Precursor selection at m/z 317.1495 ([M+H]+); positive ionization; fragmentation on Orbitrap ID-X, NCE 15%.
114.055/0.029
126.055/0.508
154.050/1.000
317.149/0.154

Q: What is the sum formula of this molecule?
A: C17H20N2O4
Q: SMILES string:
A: COc1cccc2c1N(C(=O)COCc1cc(C)on1)CCC2
